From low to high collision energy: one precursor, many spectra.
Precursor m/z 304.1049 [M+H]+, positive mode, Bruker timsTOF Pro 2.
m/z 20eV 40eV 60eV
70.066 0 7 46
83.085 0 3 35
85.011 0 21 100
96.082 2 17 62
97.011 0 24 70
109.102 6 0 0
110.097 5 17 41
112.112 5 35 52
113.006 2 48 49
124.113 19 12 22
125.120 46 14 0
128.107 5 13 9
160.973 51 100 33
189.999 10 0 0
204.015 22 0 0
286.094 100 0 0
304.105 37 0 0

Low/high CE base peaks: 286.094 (C13H20NO2S2+) / 85.011 (C4H5S+).
Propose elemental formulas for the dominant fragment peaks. 286.094 C13H20NO2S2+, 204.015 C7H10NO2S2+, 189.999 C6H8NO2S2+, 160.973 C5H5O2S2+, 128.107 C7H14NO+, 125.120 C8H15N+, 124.113 C8H14N+, 112.112 C7H14N+
MolecularFormula: C13H21NO3S2
Tentative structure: C1CCC(CCO)CCN1S(=O)(=O)c1sccc1C
Structure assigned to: 2-{1-[(3-methylthiophen-2-yl)sulfonyl]azepan-4-yl}ethan-1-ol
